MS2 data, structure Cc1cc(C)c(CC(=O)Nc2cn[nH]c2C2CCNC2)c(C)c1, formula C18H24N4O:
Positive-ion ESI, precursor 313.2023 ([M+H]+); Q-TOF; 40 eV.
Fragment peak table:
strong (>30%): 133.1017 [C10H13+]
medium (5-30%): 124.0877 [C6H10N3+] 147.1174 153.1144 [C7H13N4+]
weak (<5%): 105.0705 [C8H9+] 119.0613 [C7H7N2+] 136.0874 [C7H10N3+] 284.1756 [C17H22N3O+]
